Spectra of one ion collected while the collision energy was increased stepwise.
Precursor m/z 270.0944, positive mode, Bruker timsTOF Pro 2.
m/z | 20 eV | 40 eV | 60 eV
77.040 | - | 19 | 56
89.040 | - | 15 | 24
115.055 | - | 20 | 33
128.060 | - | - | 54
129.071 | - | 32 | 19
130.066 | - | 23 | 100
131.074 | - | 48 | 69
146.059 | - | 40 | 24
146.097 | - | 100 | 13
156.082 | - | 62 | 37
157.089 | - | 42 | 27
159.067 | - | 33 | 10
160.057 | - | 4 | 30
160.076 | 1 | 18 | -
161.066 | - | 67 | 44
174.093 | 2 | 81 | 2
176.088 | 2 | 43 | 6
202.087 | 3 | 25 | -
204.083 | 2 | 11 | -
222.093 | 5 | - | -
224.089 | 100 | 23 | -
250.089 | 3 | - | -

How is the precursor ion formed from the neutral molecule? [M+H]+
Main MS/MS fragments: 224.089 C12H12F2NO+, 160.076 C10H10NO+, 159.067 C10H9NO+, 157.089 C11H11N+, 146.059 C9H8NO+
Based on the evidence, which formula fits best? C13H13F2NO3
Predicted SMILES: CC1(C(=O)Nc2cccc(CC(=O)O)c2)CC1(F)F
Name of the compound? 2-[3-(2,2-difluoro-1-methylcyclopropaneamido)phenyl]acetic acid
